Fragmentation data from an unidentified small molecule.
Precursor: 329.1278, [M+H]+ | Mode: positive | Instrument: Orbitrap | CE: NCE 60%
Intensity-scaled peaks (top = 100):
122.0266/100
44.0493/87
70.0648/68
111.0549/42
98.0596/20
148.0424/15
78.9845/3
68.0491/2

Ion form [M+H]+; neutral M computed as 329.1278 - 1.0073 = 328.1205.
Accurate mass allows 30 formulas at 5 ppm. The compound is C13H20N4O4S (0.0 ppm, 6 rings plus double bonds).
Fragment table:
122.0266 C3H8NO2S+, loss of C10H13N3O2
111.0549 C5H7N2O+, loss of C8H14N2O3S
98.0596 C5H8NO+, loss of C8H13N3O3S
70.0648 C4H8N+, loss of C9H13N3O4S; pyrrolinium (proline/pyrrolidine immonium)
44.0493 C2H6N+, loss of C11H15N3O4S
Best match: Cc1ccc(OC2CCN(C(=O)CN(C)S(C)(=O)=O)C2)nn1 [C13H20N4O4S]
